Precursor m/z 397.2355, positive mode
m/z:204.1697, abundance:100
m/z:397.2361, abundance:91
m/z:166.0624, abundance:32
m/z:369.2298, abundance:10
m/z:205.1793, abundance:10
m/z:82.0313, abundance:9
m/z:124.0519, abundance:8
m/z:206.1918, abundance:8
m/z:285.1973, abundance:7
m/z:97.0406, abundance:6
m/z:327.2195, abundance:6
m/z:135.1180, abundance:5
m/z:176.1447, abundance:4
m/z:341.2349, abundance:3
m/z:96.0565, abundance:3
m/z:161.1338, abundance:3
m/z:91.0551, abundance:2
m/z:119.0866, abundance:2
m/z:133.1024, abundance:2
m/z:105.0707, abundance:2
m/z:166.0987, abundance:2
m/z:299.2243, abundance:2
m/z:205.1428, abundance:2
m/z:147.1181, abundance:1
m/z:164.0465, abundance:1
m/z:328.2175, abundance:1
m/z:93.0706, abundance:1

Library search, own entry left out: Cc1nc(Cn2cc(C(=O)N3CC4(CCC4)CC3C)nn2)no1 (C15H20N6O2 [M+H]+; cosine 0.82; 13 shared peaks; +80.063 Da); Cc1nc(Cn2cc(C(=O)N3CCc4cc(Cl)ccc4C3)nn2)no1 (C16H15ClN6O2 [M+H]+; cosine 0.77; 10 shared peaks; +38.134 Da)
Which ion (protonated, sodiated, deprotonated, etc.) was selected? [M+H]+
Possible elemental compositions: C21H28N6O2 (+2.1 ppm), C21H36N2OS2 (+3.3 ppm), C17H34ClFN4O3 (-5.4 ppm), C20H32N2O6 (+5.5 ppm); 57 CHNOPSFCl formulas within 10 ppm
Formula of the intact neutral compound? C21H28N6O2
Which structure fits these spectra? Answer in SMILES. Cc1nc(Cn2cc(C(=O)N3CCC4(CC3)C3CC5CC(C3)CC4C5)nn2)no1
Instrument: Bruker timsTOF Pro 2
Energy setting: stepped 20/40/60 eV
Collision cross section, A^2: 201.5
